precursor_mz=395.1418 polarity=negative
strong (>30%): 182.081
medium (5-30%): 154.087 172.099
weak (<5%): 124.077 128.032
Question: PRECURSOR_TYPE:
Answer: [M-H]-
Question: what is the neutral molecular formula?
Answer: C19H22F2N2O5
Question: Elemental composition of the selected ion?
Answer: C19H21F2N2O5-
Question: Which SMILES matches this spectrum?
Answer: O=C(O)CCN(C(=O)C1CC(=O)N(c2cc(F)cc(F)c2)C1)C1CCOCC1
Question: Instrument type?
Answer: Bruker timsTOF Pro 2
Question: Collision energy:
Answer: 40 eV
Question: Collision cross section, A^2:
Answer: 203.3
